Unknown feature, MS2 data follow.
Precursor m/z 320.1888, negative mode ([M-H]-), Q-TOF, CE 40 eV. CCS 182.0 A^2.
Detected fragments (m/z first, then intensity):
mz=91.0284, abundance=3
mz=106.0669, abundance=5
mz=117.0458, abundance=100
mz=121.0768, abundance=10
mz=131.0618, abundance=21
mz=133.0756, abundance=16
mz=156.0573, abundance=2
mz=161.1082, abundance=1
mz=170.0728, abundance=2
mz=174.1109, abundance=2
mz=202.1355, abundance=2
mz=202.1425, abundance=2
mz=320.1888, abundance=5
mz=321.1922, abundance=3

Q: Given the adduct [M-H]-, what is the neutral mass? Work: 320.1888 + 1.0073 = 321.1961 Da.
Tolerance 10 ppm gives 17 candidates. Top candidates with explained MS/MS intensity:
C16H24FN5O -1.3 ppm, 85%
C19H23N5 +2.3 ppm, 85%
C18H28ClN3 -3.4 ppm, 82%
C16H27N5S -8.2 ppm, 85%
C12H28N5O3P +9.7 ppm, 21%
Parsimony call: C19H23N5 (+2.3 ppm, RDBE 11) beats C16H27N5S, which covers the fragments equally but needs more heteroatom kinds.
So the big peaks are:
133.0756 C8H9N2-, loss of C11H13N3
131.0618 C8H7N2-, loss of C11H15N3
121.0768 C7H9N2-, loss of C12H13N3
117.0458 C7H5N2-, loss of C12H17N3
106.0669 C7H8N-, loss of C12H14N4
91.0284 C5H3N2-, loss of C14H19N3
Interpreted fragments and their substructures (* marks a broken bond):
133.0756 *Cc1cccc2nccn12
131.0618 *Cc1cccc2nccn12
121.0768 *c1nc2c([nH]1)CCCC2
117.0458 *c1cccc2nccn12
Assigned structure c1cc(CN2CCCC2c2nc3c([nH]2)CCCC3)n2ccnc2c1; molecular formula C19H23N5.
